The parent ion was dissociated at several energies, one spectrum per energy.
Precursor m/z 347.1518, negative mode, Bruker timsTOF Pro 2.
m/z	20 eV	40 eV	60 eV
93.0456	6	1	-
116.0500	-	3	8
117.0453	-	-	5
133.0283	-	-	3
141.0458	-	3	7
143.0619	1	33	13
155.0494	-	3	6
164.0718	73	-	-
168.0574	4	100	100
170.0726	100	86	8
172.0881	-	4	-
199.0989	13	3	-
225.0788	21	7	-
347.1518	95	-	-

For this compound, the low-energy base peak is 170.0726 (C10H8N3-) and the high-energy base peak is 168.0574 (C10H6N3-).
Precursor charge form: [M-H]-. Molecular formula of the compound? C20H20N4O2. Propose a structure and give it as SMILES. COC(C(=O)N1CCc2nc[nH]c2C1c1cccnc1)c1ccccc1. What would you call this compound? (2R)-2-methoxy-2-phenyl-1-[4-(pyridin-3-yl)-3H,4H,5H,6H,7H-imidazo[4,5-c]pyridin-5-yl]ethan-1-one.
